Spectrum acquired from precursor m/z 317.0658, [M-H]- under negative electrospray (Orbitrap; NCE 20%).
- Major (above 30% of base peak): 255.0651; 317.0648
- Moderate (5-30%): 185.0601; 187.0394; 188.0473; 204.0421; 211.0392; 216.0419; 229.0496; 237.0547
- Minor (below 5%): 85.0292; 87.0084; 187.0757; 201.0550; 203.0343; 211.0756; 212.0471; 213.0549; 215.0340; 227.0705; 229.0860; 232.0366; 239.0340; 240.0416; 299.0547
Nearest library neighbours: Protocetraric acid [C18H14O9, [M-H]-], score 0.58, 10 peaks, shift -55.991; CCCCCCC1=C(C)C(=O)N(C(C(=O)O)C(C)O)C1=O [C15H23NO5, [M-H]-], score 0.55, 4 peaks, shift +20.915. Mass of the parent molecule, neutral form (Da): 318.0740. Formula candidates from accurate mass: C12H18F4OS2 (-1.4 ppm), C14H16F2O4S (-2.1 ppm), C16H14O7 (-2.8 ppm), C12H11ClN8O (-4.3 ppm); 40 CHNOPSFCl formulas within 5 ppm. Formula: C16H14O7. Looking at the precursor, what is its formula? C16H13O7-. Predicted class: Organoheterocyclic compounds > Naphthopyrans > Naphthopyranones. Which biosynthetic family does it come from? Polyketides / Naphthalenes. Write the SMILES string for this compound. CC1OC(CC(=O)O)CC23OC12C(=O)c1c(O)cccc1C3=O. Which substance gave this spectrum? Nanaomycin E. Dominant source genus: Streptomyces.
